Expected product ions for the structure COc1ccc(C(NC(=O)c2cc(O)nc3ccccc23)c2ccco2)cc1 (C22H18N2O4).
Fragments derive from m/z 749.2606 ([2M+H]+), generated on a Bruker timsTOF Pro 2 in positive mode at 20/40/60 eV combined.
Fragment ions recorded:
ms2 = [(375.1346,100,"C22H19N2O4+"),(267.0758,4,"C15H11N2O3+"),(239.0805,2,"C14H11N2O2+"),(187.0761,37,"C12H11O2+"),(172.0415,4)]
